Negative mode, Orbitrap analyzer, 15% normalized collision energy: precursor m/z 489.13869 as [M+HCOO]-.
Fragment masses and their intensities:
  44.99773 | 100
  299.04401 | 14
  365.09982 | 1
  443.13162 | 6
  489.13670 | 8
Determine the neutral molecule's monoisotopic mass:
444.1407
What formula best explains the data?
C24H25FO5S
What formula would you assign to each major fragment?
443.13162 C24H24FO5S-
Functional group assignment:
alcohol, benzene ring, thiophene, aryl fluoride
Assigned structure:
Cc1ccc(C2OC(CO)C(O)C(O)C2O)cc1Cc1ccc(-c2ccc(F)cc2)s1
Proper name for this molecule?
Canagliflozin
